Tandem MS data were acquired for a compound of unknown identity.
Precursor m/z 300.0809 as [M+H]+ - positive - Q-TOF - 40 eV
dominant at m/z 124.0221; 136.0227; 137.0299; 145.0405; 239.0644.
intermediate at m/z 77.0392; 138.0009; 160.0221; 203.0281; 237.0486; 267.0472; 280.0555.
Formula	C15H13N3O2S
Name	5-[2-(oxolan-2-yl)-1,3-thiazol-5-yl]-3-phenyl-1,2,4-oxadiazole
Smiles	c1ccc(-c2noc(-c3cnc(C4CCCO4)s3)n2)cc1
